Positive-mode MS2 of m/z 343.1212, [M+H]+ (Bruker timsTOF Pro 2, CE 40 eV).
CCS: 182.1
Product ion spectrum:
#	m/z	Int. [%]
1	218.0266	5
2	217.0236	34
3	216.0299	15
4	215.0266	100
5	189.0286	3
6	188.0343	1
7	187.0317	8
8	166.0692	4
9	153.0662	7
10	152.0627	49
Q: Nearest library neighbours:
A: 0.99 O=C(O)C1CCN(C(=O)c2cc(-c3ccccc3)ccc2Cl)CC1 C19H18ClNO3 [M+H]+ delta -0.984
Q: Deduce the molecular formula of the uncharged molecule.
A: C19H19ClN2O2
Q: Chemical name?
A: 1-{4-chloro-[1,1'-biphenyl]-3-carbonyl}piperidine-4-carboxamide
Q: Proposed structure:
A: NC(=O)C1CCN(C(=O)c2cc(-c3ccccc3)ccc2Cl)CC1
